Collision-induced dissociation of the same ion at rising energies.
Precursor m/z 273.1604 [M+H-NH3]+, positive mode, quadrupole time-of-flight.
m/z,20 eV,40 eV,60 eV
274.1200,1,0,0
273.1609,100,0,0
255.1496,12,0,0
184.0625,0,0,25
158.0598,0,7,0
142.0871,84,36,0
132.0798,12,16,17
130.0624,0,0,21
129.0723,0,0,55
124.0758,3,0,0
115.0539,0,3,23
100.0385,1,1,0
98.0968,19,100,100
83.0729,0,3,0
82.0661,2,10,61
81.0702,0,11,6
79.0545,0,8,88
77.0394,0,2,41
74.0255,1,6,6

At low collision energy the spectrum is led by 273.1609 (C16H21N2O2+); at high energy, 98.0968 (C6H12N+) takes over.
Fragment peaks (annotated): 255.1496 C16H19N2O+, 184.0625 C11H8N2O+, 142.0871 C7H12NO2+, 132.0798 C9H10N+, 115.0539 C9H7+, 98.0968 C6H12N+, 82.0661 C5H8N+, 81.0702 C6H9+. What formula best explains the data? C16H23N3O2. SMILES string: CC1(O)CCN(C(=O)NC2Cc3ccccc3C2N)CC1.
